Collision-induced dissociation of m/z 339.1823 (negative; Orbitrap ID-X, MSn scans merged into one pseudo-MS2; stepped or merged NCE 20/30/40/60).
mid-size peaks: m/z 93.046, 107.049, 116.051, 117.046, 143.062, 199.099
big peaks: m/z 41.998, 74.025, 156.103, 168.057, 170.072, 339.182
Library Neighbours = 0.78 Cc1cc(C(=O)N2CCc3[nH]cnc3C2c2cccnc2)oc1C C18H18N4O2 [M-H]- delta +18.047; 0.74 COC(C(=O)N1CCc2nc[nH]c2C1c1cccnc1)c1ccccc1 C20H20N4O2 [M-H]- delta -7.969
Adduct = [M-H]-
Candidate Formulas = C19H24N4O2 (-1.0 ppm), C16H30F2O3S (+3.5 ppm), C13H30Cl2N6 (-3.9 ppm); 19 CHNOPSFCl formulas within 5 ppm
Formula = C19H24N4O2
Fragments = 170.072 C10H8N3-, 168.057 C10H6N3-, 74.025 C2H4NO2-
Diagnostic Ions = 41.998 = cyanate
Smiles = O=C(COC1CCCCC1)N1CCc2[nH]cnc2C1c1cccnc1
